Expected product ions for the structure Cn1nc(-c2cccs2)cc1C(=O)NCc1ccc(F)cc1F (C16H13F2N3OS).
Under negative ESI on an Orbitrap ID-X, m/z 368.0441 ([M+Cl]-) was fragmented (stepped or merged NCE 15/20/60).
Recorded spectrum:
54.034=0.386;107.991=0.441;332.068=1.000 C16H12F2N3OS-
